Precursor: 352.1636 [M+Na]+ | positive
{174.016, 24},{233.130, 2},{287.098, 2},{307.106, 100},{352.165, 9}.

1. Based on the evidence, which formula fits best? C18H23N3O3
2. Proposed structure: CC(C)Oc1ccc(NC(=O)c2ncoc2C2CCNCC2)cc1
3. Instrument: Bruker timsTOF Pro 2
4. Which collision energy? 20 eV
5. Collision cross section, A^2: 178.4
